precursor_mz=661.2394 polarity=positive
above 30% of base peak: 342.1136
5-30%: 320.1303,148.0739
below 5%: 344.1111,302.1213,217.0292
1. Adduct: [2M+Na]+
2. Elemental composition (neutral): C17H21NO3S
3. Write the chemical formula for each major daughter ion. 342.1136 C17H21NNaO3S+, 217.0292 C10H10NaO2S+, 148.0739 C7H11NNaO+
4. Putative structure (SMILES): OC(=O)C(C)CN(C(=O)C1SCCc2ccccc21)C1CC1
5. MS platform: Bruker timsTOF Pro 2
6. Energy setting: 40 eV
7. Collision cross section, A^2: 236.6
